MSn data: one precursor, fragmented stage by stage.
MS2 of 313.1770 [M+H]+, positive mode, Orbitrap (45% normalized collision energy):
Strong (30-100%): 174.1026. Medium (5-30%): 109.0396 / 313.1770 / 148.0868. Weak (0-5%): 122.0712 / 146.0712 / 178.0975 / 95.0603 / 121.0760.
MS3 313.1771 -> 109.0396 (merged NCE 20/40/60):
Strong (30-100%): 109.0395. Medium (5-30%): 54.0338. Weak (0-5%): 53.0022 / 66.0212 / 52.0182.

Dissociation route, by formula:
C16H21N6O+ -(C11H16N4)-> C5H5N2O+
Molecular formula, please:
C16H20N6O
What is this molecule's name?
N-(1-{5H,6H,7H-cyclopenta[c]pyridazin-3-yl}azetidin-3-yl)-N,1-dimethyl-1H-pyrazole-5-carboxamide
Enter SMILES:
CN(C(=O)c1ccnn1C)C1CN(c2cc3c(nn2)CCC3)C1
